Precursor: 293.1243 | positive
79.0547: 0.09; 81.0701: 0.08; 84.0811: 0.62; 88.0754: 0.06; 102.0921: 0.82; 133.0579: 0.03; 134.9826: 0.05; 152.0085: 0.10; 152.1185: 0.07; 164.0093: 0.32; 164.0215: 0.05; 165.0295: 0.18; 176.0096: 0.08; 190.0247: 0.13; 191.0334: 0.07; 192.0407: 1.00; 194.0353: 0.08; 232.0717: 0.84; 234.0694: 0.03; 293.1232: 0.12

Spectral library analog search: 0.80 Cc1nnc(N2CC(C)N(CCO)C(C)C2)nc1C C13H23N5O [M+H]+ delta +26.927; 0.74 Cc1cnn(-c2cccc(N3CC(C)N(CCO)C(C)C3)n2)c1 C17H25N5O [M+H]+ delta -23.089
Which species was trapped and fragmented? [M+H]+
Determine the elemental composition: C11H18F2N4OS
Which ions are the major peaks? 232.0717 C9H12F2N3S+; 192.0407 C6H8F2N3S+; 102.0921 C5H12NO+
Structure, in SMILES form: CC1CN(c2nnc(C(F)F)s2)CC(C)N1CCO
Instrument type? Bruker timsTOF Pro 2
Energy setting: 40 eV
CCS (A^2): 165.3
